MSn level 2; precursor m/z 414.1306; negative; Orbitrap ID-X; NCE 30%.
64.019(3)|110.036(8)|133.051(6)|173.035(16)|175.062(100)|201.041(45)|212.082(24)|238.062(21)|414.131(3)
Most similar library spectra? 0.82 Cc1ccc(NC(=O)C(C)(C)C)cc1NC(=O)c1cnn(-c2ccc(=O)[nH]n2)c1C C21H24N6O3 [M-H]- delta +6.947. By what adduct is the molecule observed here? [M-H]-. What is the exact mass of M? 415.1393. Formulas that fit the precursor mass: C19H27FNO4PS (-0.9 ppm), C11H23F2N9O2S2 (-1.3 ppm), C17H21F3N5O2P (-1.5 ppm), C12H26Cl2F3N5O3 (+3.4 ppm), C21H17N7O3 (-3.4 ppm); 80 CHNOPSFCl formulas within 5 ppm. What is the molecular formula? C21H17N7O3. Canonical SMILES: Cc1c(C(=O)Nc2cccc(C(=O)Nc3ccncc3)c2)cnn1-c1ccc(=O)[nH]n1.
